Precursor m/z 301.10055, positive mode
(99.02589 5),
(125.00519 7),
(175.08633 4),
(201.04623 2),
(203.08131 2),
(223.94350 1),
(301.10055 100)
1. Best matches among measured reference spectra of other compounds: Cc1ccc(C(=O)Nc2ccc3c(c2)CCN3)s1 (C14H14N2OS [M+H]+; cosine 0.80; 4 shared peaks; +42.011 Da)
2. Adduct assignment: [M+H]+
3. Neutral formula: C16H16N2O2S
4. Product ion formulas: 175.08633 C10H11N2O+, 125.00519 C6H5OS+, 99.02589 C5H7S+
5. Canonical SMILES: N1(C)C(=O)CCc2cc(NC(=O)c3sccc3C)ccc21
6. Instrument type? Orbitrap ID-X
7. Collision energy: NCE 20%
